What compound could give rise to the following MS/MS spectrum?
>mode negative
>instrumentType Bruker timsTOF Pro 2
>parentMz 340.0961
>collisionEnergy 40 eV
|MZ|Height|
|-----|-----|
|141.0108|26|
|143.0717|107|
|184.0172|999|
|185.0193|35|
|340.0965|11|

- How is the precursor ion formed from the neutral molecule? [M-H]-
- Composition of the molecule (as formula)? C16H20ClNO5
- SMILES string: COc1cc(C(=O)NCC(C(=O)O)C2CCOCC2)ccc1Cl
